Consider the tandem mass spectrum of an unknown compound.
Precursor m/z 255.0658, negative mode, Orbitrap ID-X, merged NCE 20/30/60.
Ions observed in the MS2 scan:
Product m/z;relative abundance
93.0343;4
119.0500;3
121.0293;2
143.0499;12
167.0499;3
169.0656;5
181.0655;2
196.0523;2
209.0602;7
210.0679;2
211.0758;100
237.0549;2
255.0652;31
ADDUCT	[M-H]-
PRECURSOR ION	C15H11O4-
NEUTRAL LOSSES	CO2 (carbon dioxide) to 211.0758; CH2O2 (formic acid (or H2O + CO)) to 209.0602
FORMULA	C15H12O4
RDBE	10
CLASS	Benzopyrans / 2-benzopyrans
SMILES	O=C1OC(c2ccc(O)cc2)Cc2cccc(O)c21
NAME	Hydrangenol
